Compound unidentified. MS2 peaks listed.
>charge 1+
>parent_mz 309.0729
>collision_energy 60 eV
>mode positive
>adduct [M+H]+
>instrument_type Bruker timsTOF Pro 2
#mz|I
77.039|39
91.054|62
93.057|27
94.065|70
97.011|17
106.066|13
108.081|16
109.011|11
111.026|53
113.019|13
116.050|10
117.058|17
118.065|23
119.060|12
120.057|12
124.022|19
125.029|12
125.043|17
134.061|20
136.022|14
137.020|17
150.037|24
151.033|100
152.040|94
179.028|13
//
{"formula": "C14H16N2O2S2", "smiles": "C=CCSCC(=O)Nc1nc(-c2cc(C)oc2C)cs1", "name": "N-[4-(2,5-dimethylfuran-3-yl)-1,3-thiazol-2-yl]-2-(prop-2-en-1-ylsulfanyl)acetamide"}
